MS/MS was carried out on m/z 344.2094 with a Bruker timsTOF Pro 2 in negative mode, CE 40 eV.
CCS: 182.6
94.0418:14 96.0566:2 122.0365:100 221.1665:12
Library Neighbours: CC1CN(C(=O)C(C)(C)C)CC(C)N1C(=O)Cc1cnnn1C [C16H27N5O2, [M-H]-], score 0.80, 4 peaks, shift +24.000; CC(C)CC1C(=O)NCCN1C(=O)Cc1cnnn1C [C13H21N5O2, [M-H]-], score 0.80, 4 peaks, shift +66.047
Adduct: [M-H]-
Candidate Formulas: C18H27N5O2 (+0.6 ppm), C13H30F3N5S (-2.1 ppm), C16H26F3N5 (+7.7 ppm), C15H31N5O2S (-9.2 ppm); 18 CHNOPSFCl formulas within 10 ppm
Formula: C18H27N5O2
Fragments: 221.1665 C13H21N2O-, 122.0365 C5H4N3O-, 94.0418 C4H4N3-
Smiles: Cc1n[nH]c(CC(=O)N2CC3CCC(NC(=O)C4CCCC4)C3C2)n1
Name: N-{2-[2-(3-methyl-1H-1,2,4-triazol-5-yl)acetyl]-octahydrocyclopenta[c]pyrrol-4-yl}cyclopentanecarboxamide
